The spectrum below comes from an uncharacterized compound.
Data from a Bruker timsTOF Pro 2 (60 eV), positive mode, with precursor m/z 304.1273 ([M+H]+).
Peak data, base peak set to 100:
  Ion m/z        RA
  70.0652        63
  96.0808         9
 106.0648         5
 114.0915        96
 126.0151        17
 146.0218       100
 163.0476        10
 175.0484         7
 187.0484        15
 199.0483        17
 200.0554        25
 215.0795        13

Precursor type [M+H]+; M(neutral) = 304.1273 - 1.0073 = 303.1200 Da.
Even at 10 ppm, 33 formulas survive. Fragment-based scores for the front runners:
C8H22FN5O2S2 +0.4 ppm, 96%
C13H16F3N3O2 +1.9 ppm, 100%
C11H13N9O2 +2.6 ppm, 100%
C11H21N5OS2 +4.2 ppm, 100%
The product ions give C13H16F3N3O2 and C11H13N9O2 the same support; formula: C13H16F3N3O2 (+1.9 ppm, RDBE 6).
Assign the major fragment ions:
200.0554 C9H7F3N2+, loss of C4H10NO2
199.0483 C9H6F3N2+, loss of C4H11NO2
187.0484 C8H6F3N2+, loss of C5H11NO2
146.0218 C6H3F3N+, loss of C7H14N2O2
126.0151 C6H2F2N+, loss of C7H15FN2O2
114.0915 C6H12NO+, loss of C7H5F3N2O
70.0652 C4H8N+, loss of C9H9F3N2O2
Taken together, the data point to 1-(2-hydroxyethyl)-3-{[5-(trifluoromethyl)pyridin-2-yl]amino}piperidin-2-one (C13H16F3N3O2; C1CCN(CCO)C(=O)C1Nc1ccc(C(F)(F)F)cn1).
